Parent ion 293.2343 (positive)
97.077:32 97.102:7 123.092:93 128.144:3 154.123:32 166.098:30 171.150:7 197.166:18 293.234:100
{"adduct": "[M+H]+", "formula": "C16H28N4O", "precursor_ion": "C16H29N4O+", "smiles": "Cc1c(C(C)NC(=O)N(C)CC2CCCCC2)cnn1C", "instrument": "Bruker timsTOF Pro 2", "collision_energy": "20 eV", "ccs": "180.4"}
